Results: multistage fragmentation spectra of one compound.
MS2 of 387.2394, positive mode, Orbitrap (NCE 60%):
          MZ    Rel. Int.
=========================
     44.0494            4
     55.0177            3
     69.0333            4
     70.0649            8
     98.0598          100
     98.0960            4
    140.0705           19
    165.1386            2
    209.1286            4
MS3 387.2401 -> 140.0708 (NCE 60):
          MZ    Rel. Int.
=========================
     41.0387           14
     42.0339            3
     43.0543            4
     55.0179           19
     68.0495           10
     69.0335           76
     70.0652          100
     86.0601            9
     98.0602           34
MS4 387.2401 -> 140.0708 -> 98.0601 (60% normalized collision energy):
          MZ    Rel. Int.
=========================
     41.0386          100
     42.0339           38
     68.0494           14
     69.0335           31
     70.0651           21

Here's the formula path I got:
C21H31N4O3+ -(C14H21N3O)-> C7H10NO2+ -(C2H2O)-> C5H8NO+
Which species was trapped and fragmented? [M+H]+. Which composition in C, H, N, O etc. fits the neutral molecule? C21H30N4O3. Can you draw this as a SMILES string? CN(CC1CCN(C(=O)Nc2ccccc2)CC1)C(=O)CCN1CCCC1=O.
